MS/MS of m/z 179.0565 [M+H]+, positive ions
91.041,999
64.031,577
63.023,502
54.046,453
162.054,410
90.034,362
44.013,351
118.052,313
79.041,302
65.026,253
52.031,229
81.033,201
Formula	C7H6N4O2
Fragments	162.054 C7H6N4O+
Name	Tirapazamine
Smiles	Nc1n[n+]([O-])c2ccccc2[n+]1[O-]
Instrument	Orbitrap ID-X
Collision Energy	NCE 60%
